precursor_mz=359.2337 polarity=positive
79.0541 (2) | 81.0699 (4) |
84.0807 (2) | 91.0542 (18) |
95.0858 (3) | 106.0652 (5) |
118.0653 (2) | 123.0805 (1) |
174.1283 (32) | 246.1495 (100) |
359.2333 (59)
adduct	[M+H]+
neutral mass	358.2256
formula	C21H30N2O3
smiles	O=C(O)CCC1CCCN(C(C(=O)N2CCCCC2)c2ccccc2)C1
name	3-{1-[2-oxo-1-phenyl-2-(piperidin-1-yl)ethyl]piperidin-3-yl}propanoic acid
instrument	Bruker timsTOF Pro 2
collision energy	20/40/60 eV combined
ccs	187.4
